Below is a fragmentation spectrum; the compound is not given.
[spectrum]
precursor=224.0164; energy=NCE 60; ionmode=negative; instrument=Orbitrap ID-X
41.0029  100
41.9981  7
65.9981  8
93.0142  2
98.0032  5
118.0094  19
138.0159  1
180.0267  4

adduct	[M-H]-
formula	C10H5F2NO3
rdbe	8
groups	carboxylic acid; benzene ring; aryl fluoride
smiles	O=C(O)c1cc(-c2cc(F)ccc2F)no1
